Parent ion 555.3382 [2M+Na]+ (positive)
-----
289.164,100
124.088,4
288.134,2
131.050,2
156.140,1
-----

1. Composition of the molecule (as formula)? C13H22N4O2
2. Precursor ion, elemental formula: C26H44N8NaO4+
3. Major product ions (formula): 289.164 C13H22N4NaO2+; 124.088 C6H10N3+
4. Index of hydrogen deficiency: 5
5. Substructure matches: amide, alcohol
6. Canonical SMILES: CCn1nc(C)c(CNC(=O)C(C)(O)C2CCC2)n1
7. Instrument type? Bruker timsTOF Pro 2
8. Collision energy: 60 eV
9. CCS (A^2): 231.6
